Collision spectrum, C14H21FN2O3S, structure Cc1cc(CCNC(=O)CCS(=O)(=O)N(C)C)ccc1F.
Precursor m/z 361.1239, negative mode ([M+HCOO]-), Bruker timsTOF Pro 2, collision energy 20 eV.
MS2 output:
INTERMEDIATE: [108.013 [C2H6NO2S-]; 222.093]
DOMINANT: [270.061 [C12H13FNO3S-]; 315.118 [C14H20FN2O3S-]]
Collision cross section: 181.7
